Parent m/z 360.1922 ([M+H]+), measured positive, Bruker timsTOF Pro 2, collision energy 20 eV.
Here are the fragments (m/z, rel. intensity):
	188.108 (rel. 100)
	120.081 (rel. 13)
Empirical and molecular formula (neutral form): C19H25N3O4
Which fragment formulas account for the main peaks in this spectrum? 188.108 C12H14NO+, 120.081 C8H10N+
Annotation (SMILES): CC(=O)N1CC(O)CC1C(=O)NC(C)c1ccc(NC(=O)C2CC2)cc1
Assigned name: (2R,4R)-1-acetyl-N-[1-(4-cyclopropaneamidophenyl)ethyl]-4-hydroxypyrrolidine-2-carboxamide
